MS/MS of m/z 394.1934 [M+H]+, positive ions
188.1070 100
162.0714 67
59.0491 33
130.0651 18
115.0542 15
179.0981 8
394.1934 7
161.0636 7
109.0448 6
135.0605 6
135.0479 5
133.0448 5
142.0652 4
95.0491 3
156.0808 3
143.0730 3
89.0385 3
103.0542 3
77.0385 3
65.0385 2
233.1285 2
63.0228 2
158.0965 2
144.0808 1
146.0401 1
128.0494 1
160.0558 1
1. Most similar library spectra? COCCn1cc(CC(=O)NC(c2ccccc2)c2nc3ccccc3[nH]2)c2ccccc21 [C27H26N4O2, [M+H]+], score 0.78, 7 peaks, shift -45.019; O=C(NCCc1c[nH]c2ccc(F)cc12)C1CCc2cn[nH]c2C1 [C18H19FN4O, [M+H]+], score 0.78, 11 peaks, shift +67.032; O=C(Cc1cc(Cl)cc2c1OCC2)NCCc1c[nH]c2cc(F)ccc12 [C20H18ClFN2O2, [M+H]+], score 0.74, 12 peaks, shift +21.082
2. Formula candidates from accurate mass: C12H29F2N5O5S (+1.0 ppm), C12H27ClF3N7O2 (-1.4 ppm), C23H24FN3O2 (+2.2 ppm); 39 CHNOPSFCl formulas within 5 ppm
3. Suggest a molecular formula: C23H24FN3O2
4. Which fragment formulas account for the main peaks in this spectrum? 188.1070 C12H14NO+; 162.0714 C10H9FN+; 59.0491 C3H7O+
5. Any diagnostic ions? 130.0651 = indolylmethyl (quinolinium), 109.0448 = fluorobenzyl
6. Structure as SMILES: c1[nH]c2ccc(F)cc2c1CCNC(=O)Cc1cn(CCOC)c2ccccc12
7. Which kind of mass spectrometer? Orbitrap ID-X, MSn scans merged into one pseudo-MS2
8. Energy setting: merged NCE 20/30/40/60
